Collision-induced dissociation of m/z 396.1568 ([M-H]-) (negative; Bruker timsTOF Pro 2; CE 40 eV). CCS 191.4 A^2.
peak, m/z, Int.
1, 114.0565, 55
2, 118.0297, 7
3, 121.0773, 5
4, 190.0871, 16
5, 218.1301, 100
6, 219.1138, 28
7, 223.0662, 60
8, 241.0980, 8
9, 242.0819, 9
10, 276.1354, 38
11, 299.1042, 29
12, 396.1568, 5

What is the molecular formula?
C21H23N3O5
Annotated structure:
NC(=O)COc1cccc(CNC(=O)C2CCCN2C(=O)c2ccccc2O)c1
